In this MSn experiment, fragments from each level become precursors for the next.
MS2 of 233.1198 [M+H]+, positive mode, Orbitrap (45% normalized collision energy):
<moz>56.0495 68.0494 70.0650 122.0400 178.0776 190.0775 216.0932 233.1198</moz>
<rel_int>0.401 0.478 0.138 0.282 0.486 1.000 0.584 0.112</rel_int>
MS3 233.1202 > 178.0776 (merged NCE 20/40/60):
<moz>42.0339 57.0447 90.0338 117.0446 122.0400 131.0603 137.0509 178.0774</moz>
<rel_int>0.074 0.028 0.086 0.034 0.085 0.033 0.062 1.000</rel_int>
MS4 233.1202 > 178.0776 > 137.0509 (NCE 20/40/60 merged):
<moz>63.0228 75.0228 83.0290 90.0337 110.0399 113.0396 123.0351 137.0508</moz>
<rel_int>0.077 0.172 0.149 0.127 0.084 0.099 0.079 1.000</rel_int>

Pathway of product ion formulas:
C12H14FN4+ -(C3H5N)-> C9H9FN3+ -(C2H3N)-> C7H6FN2+
Question: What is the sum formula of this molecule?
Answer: C12H13FN4
Question: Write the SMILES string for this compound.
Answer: NC1CCc2nnc(-c3ccccc3F)n2C1
